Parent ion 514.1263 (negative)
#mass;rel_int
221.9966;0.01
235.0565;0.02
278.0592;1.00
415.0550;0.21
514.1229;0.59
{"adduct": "[M-H]-", "formula": "C25H23F2N3O5S", "precursor_ion": "C25H22F2N3O5S-", "rdbe": "15", "smiles": "CC(C)(C)NC(=O)NS(=O)(=O)c1cc(C#N)ccc1Oc1cccc(-c2ccc(OC(F)F)cc2)c1", "instrument": "Orbitrap ID-X", "collision_energy": "20% (normalized)"}
